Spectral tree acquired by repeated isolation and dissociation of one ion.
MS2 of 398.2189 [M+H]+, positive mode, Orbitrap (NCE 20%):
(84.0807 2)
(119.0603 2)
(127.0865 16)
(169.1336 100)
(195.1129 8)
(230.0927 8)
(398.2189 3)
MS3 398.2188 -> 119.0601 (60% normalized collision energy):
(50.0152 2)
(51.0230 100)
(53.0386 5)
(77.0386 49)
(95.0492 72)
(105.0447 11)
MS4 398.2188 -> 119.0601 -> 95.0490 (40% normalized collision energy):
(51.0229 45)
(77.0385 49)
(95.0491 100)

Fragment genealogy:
C21H28N5O3+ -(C14H21N3O3)-> C7H7N2+
Molecular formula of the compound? C21H27N5O3
Annotation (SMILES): O=C(NCC(C)c1nc(-c2ccccc2)no1)N1CCC(NC(=O)C2CC2)CC1
